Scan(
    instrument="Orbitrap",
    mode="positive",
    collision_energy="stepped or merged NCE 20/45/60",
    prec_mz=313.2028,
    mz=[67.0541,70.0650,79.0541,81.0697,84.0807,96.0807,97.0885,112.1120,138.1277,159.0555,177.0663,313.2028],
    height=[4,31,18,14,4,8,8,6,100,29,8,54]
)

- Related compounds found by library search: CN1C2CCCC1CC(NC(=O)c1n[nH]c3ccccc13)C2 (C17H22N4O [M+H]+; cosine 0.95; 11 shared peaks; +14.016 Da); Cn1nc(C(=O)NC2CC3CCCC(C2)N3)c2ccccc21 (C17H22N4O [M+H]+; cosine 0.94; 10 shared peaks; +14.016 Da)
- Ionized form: [M+H]+
- Identify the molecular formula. C18H24N4O
- Elemental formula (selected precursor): C18H25N4O+
- Give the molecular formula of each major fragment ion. 159.0555 C9H7N2O+, 138.1277 C9H16N+, 70.0650 C4H8N+
- Which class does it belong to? Indazoles
- What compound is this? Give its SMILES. CN1C2CCCC1CC(NC(=O)c1nn(C)c3ccccc13)C2
